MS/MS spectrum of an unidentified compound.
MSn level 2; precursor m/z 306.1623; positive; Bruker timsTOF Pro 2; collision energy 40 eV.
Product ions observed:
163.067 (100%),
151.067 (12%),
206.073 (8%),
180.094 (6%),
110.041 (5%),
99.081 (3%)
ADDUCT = [M+H]+
FORMULA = C16H20FN3O2
SMILES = CC1OCCCC1C(=O)NCCc1nc2cc(F)ccc2[nH]1
